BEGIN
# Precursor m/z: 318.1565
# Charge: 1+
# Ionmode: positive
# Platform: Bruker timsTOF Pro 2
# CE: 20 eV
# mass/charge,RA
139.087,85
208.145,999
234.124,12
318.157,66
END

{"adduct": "[M+H]+", "formula": "C15H19N5O3", "fragments": "208.145 C11H18N3O+, 139.087 C7H11N2O+", "smiles": "CN(C)c1ncccc1OC1CCN(C(=O)Nc2ccon2)C1"}
